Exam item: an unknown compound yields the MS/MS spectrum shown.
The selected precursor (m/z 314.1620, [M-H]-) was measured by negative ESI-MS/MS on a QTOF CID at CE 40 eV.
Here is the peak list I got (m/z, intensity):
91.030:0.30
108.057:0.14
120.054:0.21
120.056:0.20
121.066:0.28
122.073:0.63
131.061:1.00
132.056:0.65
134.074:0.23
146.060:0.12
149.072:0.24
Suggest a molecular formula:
C16H21N5O2
Suggested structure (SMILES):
COC1CC(c2nc(C)n[nH]2)N(C(=O)c2cc(C)c(C)cn2)C1
